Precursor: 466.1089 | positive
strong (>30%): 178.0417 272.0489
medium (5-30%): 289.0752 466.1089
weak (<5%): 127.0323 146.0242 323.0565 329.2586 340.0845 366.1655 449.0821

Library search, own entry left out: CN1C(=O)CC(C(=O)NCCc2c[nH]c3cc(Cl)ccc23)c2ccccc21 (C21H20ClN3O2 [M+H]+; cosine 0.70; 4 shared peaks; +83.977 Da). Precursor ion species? [M+H]+. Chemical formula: C23H20ClN5O2S. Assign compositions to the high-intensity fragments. 449.0821 C23H18ClN4O2S+; 340.0845 C18H15ClN3O2+; 289.0752 C13H13N4O2S+; 272.0489 C13H10N3O2S+; 178.0417 C10H9ClN+. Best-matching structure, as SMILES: O=C(NCCc1c[nH]c2ccc(Cl)cc12)c1cccc(NC(=O)c2nnc(C3CC3)s2)c1. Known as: N-(3-{[2-(5-CHLORO-1H-INDOL-3-YL)ETHYL]CARBAMOYL}PHENYL)-5-CYCLOPROPYL-1,3,4-THIADIAZOLE-2-CARBOXAMIDE. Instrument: Orbitrap ID-X. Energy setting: 20% (normalized).
